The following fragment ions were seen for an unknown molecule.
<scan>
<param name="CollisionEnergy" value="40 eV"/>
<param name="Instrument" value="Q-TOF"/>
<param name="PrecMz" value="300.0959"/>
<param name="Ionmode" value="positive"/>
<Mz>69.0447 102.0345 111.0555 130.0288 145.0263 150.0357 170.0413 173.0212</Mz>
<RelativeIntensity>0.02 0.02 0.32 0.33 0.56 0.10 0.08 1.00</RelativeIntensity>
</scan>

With [M+H]+ as the ion type, we get M = 300.0959 - 1.0073 = 299.0886.
39 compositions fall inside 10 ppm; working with C13H12F3N3O2 (+1.5 ppm; RDBE 8).
So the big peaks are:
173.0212 C8H4F3O+, loss of C5H9N3O
170.0413 C8H6F2NO+, loss of C5H7FN2O
145.0263 C7H4F3+, loss of C6H9N3O2
130.0288 C8H4NO+, loss of C5H9F3N2O
111.0555 C5H7N2O+, loss of C8H6F3NO
The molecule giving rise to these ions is C(CNC(=O)c1ccccc1C(F)(F)F)c1nc(C)no1 (C13H12F3N3O2).
